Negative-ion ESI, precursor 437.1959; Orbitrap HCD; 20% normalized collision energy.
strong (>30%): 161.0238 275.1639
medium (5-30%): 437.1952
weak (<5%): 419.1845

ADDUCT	[M-H]-
FRAGMENTS	275.1639 C17H23O3-, 161.0238 C9H5O3-
FORMULA	C26H30O6
NP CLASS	Shikimates and Phenylpropanoids; Flavonoids
GROUPS	ketone, phenol, methoxy, benzene ring, prenyl
NAME	Kurarinone
SMILES	C=C(C)C(CC=C(C)C)Cc1c(O)cc(OC)c2c1OC(c1ccc(O)cc1O)CC2=O
MAIN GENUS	Sophora
